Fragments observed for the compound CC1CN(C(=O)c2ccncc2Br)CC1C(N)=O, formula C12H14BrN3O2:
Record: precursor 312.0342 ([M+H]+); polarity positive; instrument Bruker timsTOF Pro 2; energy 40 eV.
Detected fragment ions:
High (30-100%): 157.961
Mid (5-30%): 183.940; 312.035; 249.003; 173.072; 185.955; 187.088; 156.953; 82.066; 155.945; 189.102
Low (0-5%): 188.095
CCS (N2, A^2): 161.9
